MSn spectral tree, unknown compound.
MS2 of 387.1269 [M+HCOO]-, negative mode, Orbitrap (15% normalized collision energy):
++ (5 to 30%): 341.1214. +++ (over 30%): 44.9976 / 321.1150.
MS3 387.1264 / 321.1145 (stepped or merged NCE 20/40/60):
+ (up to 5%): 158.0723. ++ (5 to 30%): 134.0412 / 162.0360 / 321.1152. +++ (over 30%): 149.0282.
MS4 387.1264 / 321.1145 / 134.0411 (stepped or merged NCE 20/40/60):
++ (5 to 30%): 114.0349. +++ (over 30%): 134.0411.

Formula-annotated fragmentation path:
C19H17F2N4O3-, minus CH3FO2 gives C18H14FN4O-, minus C10H9N3O gives C8H5FN-
Which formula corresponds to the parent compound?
C18H16F2N4O
Which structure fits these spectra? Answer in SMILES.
Cn1cc(-c2cc(CNC(=O)Cc3ccc(F)cc3F)ccn2)cn1
